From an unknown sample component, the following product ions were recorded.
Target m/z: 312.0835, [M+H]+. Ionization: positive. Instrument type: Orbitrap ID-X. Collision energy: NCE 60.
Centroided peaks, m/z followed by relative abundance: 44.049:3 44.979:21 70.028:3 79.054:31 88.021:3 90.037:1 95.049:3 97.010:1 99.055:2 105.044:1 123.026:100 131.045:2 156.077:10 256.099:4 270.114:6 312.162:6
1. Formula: C13H17N3O2S2
2. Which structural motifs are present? imide, urea, thioether, thiophene
3. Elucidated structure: O=C1NCCN1C(=O)N1CCSC(c2cccs2)CC1
